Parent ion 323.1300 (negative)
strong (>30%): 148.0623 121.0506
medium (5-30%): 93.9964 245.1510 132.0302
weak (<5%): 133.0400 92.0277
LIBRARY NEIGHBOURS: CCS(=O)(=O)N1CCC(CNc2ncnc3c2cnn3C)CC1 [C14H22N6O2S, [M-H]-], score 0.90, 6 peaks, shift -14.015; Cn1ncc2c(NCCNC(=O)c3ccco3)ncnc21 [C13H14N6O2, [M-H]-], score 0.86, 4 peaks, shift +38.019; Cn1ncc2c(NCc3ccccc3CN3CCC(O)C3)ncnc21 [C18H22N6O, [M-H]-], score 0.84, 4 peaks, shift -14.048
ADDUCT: [M-H]-
FORMULA: C13H20N6O2S
PRECURSOR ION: C13H19N6O2S-
SMILES: Cn1ncc2c(NCC3CCN(S(C)(=O)=O)CC3)ncnc21
INSTRUMENT: Bruker timsTOF Pro 2
COLLISION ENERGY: 60 eV
CCS: 175.8
